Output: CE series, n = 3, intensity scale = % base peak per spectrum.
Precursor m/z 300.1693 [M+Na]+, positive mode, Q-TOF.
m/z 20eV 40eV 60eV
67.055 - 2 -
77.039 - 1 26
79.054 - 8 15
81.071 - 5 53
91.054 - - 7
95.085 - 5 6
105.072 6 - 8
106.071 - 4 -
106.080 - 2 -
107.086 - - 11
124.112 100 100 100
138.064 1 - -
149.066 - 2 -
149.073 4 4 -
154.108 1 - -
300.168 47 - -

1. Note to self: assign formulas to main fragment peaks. 124.112 C8H14N+, 107.086 C8H11+, 81.071 C6H9+, 79.054 C6H7+, 77.039 C6H5+
2. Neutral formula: C15H23N3O2
3. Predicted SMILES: Cc1cc(C(=O)NCC2CCOC2C(C)C)nc(C)n1
